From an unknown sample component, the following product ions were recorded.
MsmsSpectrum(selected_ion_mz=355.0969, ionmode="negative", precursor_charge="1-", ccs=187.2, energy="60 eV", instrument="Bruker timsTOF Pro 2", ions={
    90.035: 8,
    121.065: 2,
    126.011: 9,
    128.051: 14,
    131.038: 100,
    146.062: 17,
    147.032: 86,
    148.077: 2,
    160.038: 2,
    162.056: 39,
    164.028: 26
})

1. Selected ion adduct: [M-H]-
2. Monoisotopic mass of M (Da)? 356.1040
3. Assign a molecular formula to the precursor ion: C18H16ClN4O2-
4. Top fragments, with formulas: 162.056 C9H8NO2-; 146.062 C9H8NO-; 128.051 C9H6N-; 90.035 C6H4N-
5. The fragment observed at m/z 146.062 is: C9H8NO-
6. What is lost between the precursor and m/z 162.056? C9H8ClN3
7. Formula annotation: C18H17ClN4O2
8. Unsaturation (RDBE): 12
9. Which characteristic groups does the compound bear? amide, phenol, benzene ring, aryl chloride
10. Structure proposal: CCc1ccc(O)c(NC(=O)c2nnn(-c3ccccc3Cl)c2C)c1
